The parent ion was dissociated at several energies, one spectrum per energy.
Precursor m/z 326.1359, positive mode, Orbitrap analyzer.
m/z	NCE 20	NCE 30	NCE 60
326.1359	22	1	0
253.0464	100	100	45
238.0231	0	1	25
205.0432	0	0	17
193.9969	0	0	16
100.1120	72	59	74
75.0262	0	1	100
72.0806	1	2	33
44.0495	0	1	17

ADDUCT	[M+H]+
FORMULA	C15H23N3OS2
SMILES	CCN(CC)CCOc1nc(SC)nc2sc(C)c(C)c12
